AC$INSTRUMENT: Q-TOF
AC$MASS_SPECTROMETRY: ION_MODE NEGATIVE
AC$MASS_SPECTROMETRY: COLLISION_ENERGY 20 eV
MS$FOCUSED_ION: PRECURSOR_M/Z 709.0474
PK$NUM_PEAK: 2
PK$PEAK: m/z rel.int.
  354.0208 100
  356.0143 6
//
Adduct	[2M-H]-
Formula	C15H14ClNO5S
